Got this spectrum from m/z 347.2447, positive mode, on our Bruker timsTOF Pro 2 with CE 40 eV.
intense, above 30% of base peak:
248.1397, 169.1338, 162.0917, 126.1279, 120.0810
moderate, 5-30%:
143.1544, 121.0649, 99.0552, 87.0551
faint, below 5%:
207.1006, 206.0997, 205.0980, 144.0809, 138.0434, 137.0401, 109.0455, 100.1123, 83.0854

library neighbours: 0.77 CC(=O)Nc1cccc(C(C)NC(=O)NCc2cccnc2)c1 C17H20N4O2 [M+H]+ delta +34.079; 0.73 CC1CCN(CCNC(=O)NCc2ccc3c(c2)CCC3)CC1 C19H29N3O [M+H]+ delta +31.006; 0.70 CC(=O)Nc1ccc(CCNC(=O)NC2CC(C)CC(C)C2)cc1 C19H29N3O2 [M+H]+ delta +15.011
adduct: [M+H]+
neutral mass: 346.2369
formula: C19H30N4O2
fragments: 248.1397 C13H18N3O2+; 169.1338 C9H17N2O+; 162.0917 C10H12NO+; 126.1279 C8H16N+; 120.0810 C8H10N+
groups: amide; tertiary amine; urea; benzene ring; piperidine
smiles: CC(=O)Nc1ccc(CCNC(=O)NCCN2CCCCC2C)cc1
